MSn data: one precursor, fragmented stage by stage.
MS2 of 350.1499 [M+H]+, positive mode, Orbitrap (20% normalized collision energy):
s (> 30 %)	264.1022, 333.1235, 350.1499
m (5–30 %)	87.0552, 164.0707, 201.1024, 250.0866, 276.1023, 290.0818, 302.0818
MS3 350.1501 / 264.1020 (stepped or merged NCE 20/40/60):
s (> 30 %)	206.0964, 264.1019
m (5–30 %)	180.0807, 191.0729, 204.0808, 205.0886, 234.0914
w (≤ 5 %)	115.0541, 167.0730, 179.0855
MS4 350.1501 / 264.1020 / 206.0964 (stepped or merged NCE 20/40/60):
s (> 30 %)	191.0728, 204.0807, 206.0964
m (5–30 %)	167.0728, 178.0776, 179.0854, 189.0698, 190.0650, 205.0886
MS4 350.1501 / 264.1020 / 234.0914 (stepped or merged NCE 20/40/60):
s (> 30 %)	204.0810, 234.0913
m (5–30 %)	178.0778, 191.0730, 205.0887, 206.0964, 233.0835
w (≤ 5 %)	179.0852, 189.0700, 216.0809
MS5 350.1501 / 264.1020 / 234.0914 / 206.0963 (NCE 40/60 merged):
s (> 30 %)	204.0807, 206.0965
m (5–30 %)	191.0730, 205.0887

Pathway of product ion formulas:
C20H20N3O3+, minus C3H6N2O gives C17H14NO2+, minus C2H2O2 gives C15H12N+
C20H20N3O3+, minus C3H6N2O gives C17H14NO2+, minus CH2O gives C16H12NO+, minus CO gives C15H12N+
Formula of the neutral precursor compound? C20H19N3O3. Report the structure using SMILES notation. CNC(=O)C1Cc2c([nH]c3ccccc23)C(c2ccc3c(c2)OCO3)N1.
